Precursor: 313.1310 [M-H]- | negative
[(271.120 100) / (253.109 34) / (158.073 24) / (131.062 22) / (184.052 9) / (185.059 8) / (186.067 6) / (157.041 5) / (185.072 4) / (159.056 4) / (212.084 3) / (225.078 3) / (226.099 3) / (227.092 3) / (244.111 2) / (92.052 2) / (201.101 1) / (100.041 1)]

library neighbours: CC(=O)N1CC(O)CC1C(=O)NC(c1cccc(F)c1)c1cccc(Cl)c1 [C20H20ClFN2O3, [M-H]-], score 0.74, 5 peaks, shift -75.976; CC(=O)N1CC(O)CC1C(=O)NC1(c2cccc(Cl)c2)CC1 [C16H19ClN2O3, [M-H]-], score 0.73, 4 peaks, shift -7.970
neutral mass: 314.1379
formula: C16H18N4O3
neutral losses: C2H2O (ketene) to 271.120
smiles: CC(=O)N1CC(O)CC1C(=O)Nc1cnn(-c2ccccc2)c1
name: (2R,4R)-1-acetyl-4-hydroxy-N-(1-phenyl-1H-pyrazol-4-yl)pyrrolidine-2-carboxamide
instrument: Bruker timsTOF Pro 2
collision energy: 40 eV
ccs: 188.8
